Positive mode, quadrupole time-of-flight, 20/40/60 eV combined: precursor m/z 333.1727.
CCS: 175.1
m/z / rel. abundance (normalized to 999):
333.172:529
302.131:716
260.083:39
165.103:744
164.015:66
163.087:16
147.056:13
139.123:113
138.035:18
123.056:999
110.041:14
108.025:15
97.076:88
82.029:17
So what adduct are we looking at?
[M+H]+
What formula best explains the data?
C17H21FN4O2
Give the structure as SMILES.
CCCn1nc(C)c(C(=O)Nc2ccc(F)c(C(=O)NC)c2)c1C
